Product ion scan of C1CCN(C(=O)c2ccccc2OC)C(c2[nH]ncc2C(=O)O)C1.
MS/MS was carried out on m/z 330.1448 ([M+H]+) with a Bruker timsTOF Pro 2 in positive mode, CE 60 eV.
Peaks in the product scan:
Major [over 30%]:
77.0388 [C6H5+]; 135.0444 [C8H7O2+]
Moderate [5 to 30%]:
79.0542 [C6H7+]; 92.0259 [C4H2N3+]; 105.0339 [C7H5O+]; 120.0207 [C5H2N3O+]
